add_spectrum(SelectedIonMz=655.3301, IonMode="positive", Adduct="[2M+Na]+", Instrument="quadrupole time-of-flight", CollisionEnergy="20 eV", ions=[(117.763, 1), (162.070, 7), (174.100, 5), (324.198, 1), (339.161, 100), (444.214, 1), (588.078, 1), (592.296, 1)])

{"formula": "C17H21FN4O", "precursor_ion": "C34H42F2N8NaO2+", "fragments": "174.100 C8H13N3Na+", "smiles": "CC(NC(=O)NCc1cccnc1N(C)C)c1ccc(F)cc1"}
